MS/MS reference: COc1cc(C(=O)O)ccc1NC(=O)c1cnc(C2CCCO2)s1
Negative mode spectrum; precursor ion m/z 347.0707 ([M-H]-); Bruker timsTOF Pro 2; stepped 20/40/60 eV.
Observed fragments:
MAJOR [over 30%]: m/z 133.0167 [C7H3NO2-], 148.0401 [C8H6NO2-], 192.0302 [C9H6NO4-], 347.0713 [C16H15N2O5S-]
MODERATE [5 to 30%]: m/z 154.0328 [C7H8NOS-]
MINOR [up to 5%]: m/z 178.0136 [C8H4NO4-], 303.0811 [C15H15N2O3S-]
Collision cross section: 184.8
